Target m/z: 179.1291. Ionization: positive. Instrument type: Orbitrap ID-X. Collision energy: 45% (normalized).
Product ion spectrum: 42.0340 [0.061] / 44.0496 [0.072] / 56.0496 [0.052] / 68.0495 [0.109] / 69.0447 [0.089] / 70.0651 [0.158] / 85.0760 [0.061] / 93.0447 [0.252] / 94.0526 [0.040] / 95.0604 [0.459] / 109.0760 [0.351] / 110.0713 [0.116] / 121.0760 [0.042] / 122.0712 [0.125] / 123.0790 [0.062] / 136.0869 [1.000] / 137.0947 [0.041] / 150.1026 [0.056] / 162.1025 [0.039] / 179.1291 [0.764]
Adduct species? [M+H]+. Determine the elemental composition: C9H14N4. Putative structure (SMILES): Cc1nccc(N2CCNCC2)n1.
